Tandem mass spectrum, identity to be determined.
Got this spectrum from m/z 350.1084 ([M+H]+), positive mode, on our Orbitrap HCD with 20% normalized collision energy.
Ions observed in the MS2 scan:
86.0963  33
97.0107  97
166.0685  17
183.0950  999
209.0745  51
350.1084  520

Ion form [M+H]+; neutral M computed as 350.1084 - 1.0073 = 349.1011.
Of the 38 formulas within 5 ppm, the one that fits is C17H20ClN3OS (-1.3 ppm, RDBE 9).
Peak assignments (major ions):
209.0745 C10H13N2OS+, loss of C7H8ClN
183.0950 C9H15N2S+, loss of C8H6ClNO
97.0107 C5H5S+, loss of C12H16ClN3O
86.0963 C5H12N+, loss of C12H9ClN2OS
This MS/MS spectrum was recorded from O=C(NCc1ccc(Cl)cc1)NC1CCN(Cc2ccsc2)C1, which has the formula C17H20ClN3OS.
Stereochemistry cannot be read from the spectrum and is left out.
